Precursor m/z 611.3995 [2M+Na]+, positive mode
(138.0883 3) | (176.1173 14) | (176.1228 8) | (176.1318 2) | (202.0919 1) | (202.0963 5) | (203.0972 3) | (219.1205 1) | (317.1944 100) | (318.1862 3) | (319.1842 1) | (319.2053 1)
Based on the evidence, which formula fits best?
C15H26N4O2
Can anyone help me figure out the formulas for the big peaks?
317.1944 C15H26N4NaO2+; 202.0963 C9H13N3NaO+; 138.0883 C6H13NNaO+
Which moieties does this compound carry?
urea, pyrazole
SMILES:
CCC(C)n1nc(NC(=O)NC2(C)CCOCC2)cc1C
Name:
3-[1-(butan-2-yl)-5-methyl-1H-pyrazol-3-yl]-1-(4-methyloxan-4-yl)urea
Instrument:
Bruker timsTOF Pro 2
CE:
60 eV
CCS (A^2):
260.0
